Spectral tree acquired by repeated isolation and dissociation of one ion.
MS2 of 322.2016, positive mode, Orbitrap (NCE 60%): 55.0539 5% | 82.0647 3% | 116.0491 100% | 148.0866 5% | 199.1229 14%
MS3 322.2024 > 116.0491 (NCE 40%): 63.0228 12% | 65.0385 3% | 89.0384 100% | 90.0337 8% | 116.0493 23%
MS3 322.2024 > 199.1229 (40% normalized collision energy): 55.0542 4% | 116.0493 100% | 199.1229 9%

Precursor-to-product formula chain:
C19H24N5+ -(C11H18N4)-> C8H6N+
C19H24N5+ -(C6H9N3)-> C13H15N2+
1. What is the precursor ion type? [M+H]+
2. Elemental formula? C19H23N5
3. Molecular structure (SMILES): Cc1cnc(N(C)C2CCCN(Cc3cccc(C#N)c3)C2)nc1
4. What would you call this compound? 3-({3-[methyl(5-methylpyrimidin-2-yl)amino]piperidin-1-yl}methyl)benzonitrile
